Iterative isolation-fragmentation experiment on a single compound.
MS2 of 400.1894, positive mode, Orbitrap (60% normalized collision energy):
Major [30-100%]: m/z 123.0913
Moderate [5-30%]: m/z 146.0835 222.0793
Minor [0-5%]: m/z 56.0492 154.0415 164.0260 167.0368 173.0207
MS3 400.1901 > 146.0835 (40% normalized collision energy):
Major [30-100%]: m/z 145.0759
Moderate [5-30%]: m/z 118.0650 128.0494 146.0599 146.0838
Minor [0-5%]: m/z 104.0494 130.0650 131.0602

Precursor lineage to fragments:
C21H27ClN5O+ -(C12H17ClN3O)-> C9H10N2+
Q: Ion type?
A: [M+H]+
Q: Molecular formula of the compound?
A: C21H26ClN5O
Q: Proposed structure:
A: c1cc(Cl)ccc1-n1nc(C)c(C)c1NC(=O)C(C)Cc1c(C)nn(C)c1C
